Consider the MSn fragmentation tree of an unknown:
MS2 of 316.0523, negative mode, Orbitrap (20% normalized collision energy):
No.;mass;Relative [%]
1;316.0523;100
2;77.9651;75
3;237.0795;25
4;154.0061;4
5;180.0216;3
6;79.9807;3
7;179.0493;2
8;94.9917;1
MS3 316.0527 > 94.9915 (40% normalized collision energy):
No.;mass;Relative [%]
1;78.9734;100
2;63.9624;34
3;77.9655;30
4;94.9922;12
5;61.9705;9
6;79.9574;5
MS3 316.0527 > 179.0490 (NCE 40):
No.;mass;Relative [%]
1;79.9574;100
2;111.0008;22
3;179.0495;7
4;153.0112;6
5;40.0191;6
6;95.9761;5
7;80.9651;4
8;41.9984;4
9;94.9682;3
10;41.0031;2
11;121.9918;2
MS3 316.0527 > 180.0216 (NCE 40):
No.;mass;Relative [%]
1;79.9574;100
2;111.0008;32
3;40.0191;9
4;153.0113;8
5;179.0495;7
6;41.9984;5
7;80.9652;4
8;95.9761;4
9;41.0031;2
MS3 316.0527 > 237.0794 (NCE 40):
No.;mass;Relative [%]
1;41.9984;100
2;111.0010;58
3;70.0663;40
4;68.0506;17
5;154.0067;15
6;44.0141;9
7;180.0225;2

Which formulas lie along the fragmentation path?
C12H15ClN3O3S- -(C12H12ClNO)-> H3N2O2S-
C12H15ClN3O3S- -(C3H8N2O2S)-> C9H7ClNO-
C12H15ClN3O3S- -(HNO2S)-> C12H14ClN2O-
1. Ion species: [M-H]-
2. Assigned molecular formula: C12H16ClN3O3S
3. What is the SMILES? NS(=O)(=O)N1CCCN(C(=O)c2ccc(Cl)cc2)CC1
